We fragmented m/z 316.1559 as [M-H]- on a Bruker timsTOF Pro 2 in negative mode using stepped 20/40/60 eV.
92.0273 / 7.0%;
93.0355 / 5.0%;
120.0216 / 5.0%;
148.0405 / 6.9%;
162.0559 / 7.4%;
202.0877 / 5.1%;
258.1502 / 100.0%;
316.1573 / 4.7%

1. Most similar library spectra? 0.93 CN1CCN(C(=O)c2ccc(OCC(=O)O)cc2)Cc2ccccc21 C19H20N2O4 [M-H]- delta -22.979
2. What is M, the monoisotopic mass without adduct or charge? 317.1627
3. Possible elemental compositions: C18H23NO4 (+1.5 ppm), C13H24ClN5O2 (+4.2 ppm), C9H22F3N7S (+7.0 ppm); 27 CHNOPSFCl formulas within 10 ppm
4. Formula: C18H23NO4
5. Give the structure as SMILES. CC=CCC1CCCN(C(=O)c2ccc(OCC(=O)O)cc2)C1
6. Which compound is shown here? 2-{4-[3-(but-2-en-1-yl)piperidine-1-carbonyl]phenoxy}acetic acid
